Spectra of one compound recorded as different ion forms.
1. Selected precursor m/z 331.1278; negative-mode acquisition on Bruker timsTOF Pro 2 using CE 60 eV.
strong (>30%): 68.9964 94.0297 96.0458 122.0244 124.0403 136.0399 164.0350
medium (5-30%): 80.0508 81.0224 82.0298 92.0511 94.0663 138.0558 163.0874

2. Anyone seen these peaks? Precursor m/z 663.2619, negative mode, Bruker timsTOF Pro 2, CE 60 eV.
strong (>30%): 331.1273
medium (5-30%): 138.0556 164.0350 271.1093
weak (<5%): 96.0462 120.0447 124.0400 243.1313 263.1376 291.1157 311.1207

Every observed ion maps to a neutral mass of 332.1351 from 331.1278 as [M-H]-; 332.1346 from 663.2619 as [2M-H]-.
Formula: C15H19F3N2O3
Fragments: from the [M-H]- precursor, 164.0350 C8H6NO3-, 124.0403 C6H6NO2-, 122.0244 C6H4NO2-, 96.0458 C5H6NO-, 94.0297 C5H4NO-
Smiles: c1c(O)cc(C)n(CC(=O)NC(C2CCCC2)C(F)(F)F)c1=O
